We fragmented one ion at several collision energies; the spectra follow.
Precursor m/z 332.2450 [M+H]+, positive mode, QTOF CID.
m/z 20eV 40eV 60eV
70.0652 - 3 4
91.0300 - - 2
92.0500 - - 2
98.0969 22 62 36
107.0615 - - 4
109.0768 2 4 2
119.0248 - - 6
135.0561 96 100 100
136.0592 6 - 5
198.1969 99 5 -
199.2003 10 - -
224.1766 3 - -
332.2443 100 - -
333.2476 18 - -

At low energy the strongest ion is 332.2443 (C18H30N5O+), but at high energy 135.0561 (C7H7N2O+) outgrows it.
fragments: 198.1969 C11H24N3+; 135.0561 C7H7N2O+; 98.0969 C6H12N+
formula: C18H29N5O
smiles: Cc1ccc(NC(=O)NC2CCN(C3CCN(C)CC3)CC2)cn1
